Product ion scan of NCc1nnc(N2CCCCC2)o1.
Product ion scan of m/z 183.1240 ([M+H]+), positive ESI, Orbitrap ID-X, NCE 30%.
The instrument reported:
intense: [154.098 112.076]
moderate: [166.098 183.124]
faint: [69.070 84.081]
